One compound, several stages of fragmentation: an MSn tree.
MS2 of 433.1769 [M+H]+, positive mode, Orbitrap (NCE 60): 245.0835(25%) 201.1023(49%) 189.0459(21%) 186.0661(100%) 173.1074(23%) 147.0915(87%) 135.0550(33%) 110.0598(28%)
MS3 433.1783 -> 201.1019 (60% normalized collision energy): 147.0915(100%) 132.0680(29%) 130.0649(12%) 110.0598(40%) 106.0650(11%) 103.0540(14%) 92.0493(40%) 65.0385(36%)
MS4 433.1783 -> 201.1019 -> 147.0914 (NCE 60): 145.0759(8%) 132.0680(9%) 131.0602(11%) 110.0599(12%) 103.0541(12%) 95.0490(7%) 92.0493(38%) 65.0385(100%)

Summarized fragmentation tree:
C23H22FN6O2+ -(C11H9FN4O)-> C12H13N2O+ -(C3H2O)-> C9H11N2+
1. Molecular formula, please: C23H21FN6O2
2. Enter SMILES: Cc1cccc(NC(=O)C2CCCN(c3ncnc4onc(-c5ccc(F)cc5)c34)C2)n1
